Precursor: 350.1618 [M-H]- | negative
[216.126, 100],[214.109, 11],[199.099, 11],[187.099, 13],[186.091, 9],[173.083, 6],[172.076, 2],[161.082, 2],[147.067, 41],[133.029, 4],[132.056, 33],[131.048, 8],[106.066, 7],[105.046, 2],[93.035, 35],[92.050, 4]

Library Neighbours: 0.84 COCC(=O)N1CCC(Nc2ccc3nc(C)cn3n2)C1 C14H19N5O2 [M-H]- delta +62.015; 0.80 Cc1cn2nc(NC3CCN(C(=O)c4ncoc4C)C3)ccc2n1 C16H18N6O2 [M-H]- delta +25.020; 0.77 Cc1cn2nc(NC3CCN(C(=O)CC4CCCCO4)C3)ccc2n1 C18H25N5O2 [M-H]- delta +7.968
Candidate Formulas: C19H21N5O2 (-1.3 ppm), C16H30FNO2S2 (-3.2 ppm), C12H26N5O5P (+5.5 ppm), C17H20F3N5 (+5.7 ppm), C16H24F3NO4 (+9.5 ppm); 38 CHNOPSFCl formulas within 10 ppm
Formula: C19H21N5O2
Precursor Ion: C19H20N5O2-
Name: 1-[3-({2-methylimidazo[1,2-b]pyridazin-6-yl}amino)pyrrolidin-1-yl]-2-phenoxyethan-1-one
Smiles: Cc1cn2nc(NC3CCN(C(=O)COc4ccccc4)C3)ccc2n1
Instrument: Bruker timsTOF Pro 2
Collision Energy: 40 eV
Ccs: 191.9
